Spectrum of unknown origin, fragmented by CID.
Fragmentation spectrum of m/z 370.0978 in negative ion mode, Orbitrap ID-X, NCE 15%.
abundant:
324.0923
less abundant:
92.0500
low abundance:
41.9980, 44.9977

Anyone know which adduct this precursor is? [M+HCOO]-
What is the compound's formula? C16H15N5OS
Resolved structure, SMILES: O=C(Cc1cccnc1)NC1CN(c2ncnc3ccsc23)C1
